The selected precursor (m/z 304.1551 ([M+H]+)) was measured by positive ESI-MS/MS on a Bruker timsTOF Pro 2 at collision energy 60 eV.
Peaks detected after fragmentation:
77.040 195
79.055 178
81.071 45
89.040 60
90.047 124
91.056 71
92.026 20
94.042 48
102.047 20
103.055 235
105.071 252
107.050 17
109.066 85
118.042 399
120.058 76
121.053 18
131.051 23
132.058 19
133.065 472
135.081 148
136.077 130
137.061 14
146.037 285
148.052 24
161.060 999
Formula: C17H21NO4
Smiles: N(C(=O)Cc1coc2cc(OC)ccc12)C1(C)CCOCC1
